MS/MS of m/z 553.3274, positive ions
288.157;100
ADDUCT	[2M+Na]+
FORMULA	C15H23NO3
FRAGMENTS	288.157 C15H23NNaO3+
INSTRUMENT	Bruker timsTOF Pro 2
COLLISION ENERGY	20 eV
CCS	239.4
